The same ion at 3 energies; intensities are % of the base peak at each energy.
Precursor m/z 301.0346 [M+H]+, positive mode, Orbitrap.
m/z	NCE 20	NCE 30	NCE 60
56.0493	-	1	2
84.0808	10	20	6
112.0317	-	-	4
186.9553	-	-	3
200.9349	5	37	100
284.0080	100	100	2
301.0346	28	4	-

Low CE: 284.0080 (C12H12BrFNO+) most intense. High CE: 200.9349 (C7H3BrFO+) most intense.
1. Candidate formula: C12H14BrFN2O
2. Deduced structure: C1CCC(CN)N1C(=O)c1ccc(Br)cc1F
